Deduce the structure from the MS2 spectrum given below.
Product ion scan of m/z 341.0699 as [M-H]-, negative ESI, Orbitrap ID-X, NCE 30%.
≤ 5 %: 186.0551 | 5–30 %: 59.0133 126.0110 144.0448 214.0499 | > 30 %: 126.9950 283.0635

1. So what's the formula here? C18H15ClN2O3
2. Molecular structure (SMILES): O=C(COc1ccc(Cl)cc1)NCc1cncc(-c2ccco2)c1
